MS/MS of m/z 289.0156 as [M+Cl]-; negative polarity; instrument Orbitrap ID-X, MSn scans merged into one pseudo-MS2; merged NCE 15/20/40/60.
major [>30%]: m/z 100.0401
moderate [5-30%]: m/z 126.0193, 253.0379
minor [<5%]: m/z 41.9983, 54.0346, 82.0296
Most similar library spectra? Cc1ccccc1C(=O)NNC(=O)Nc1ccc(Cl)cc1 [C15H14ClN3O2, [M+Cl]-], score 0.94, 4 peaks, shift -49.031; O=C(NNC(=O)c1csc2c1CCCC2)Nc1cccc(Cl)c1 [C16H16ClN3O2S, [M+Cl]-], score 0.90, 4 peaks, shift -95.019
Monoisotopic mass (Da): 254.0458
What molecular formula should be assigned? C11H11ClN2O3
What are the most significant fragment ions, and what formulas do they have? 253.0379 C11H10ClN2O3-, 126.0193 C5H4NO3-, 100.0401 C4H6NO2-
Proposed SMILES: O=C(Nc1ccc(Cl)cc1)NC1(C(=O)O)CC1
